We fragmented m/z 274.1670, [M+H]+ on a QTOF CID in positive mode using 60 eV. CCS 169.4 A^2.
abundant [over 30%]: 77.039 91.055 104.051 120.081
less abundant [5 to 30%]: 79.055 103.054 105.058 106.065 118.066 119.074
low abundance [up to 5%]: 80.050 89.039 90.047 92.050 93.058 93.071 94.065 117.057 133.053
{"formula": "C14H19N5O", "smiles": "CN(C(=O)Cn1nnnc1C(C)(C)C)c1ccccc1", "name": "2-(5-tert-butyl-1H-1,2,3,4-tetrazol-1-yl)-N-methyl-N-phenylacetamide"}
